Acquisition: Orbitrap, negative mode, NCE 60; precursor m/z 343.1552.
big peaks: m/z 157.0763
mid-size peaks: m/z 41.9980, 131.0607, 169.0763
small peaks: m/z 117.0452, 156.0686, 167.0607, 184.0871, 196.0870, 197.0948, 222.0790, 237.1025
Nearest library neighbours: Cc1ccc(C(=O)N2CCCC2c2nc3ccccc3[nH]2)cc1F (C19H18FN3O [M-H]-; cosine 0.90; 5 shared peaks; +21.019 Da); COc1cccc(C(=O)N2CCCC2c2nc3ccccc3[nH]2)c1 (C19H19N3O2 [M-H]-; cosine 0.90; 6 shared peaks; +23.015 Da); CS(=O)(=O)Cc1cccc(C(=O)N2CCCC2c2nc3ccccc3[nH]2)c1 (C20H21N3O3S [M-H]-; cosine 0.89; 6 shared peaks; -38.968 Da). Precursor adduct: [M-H]-. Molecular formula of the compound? C21H20N4O. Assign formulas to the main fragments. 169.0763 C11H9N2-; 157.0763 C10H9N2-; 131.0607 C8H7N2-; 41.9980 CNO-. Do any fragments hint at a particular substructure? 41.9980 = cyanate. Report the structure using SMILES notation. Cn1cc(C(=O)N2CCCC2c2nc3ccccc3[nH]2)c2ccccc21.
